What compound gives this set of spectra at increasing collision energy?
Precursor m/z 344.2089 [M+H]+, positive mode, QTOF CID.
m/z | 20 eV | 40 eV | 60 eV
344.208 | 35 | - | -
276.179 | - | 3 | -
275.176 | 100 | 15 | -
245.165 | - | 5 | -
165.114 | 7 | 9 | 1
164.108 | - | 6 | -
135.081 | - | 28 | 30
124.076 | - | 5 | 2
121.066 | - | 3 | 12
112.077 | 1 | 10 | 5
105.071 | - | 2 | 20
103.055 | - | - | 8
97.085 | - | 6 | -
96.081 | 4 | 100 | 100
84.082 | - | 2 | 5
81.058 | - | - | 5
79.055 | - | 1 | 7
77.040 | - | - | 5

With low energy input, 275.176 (C16H23N2O2+) is the prominent product ion; with high energy input, 96.081 (C6H10N+) is.
Fragments	275.176 C16H23N2O2+; 135.081 C9H11O+; 121.066 C8H9O+; 105.071 C8H9+; 96.081 C6H10N+
Formula	C18H25N5O2
Smiles	COc1ccc(CCNC(=O)CN2CCCC2Cn2cncn2)cc1
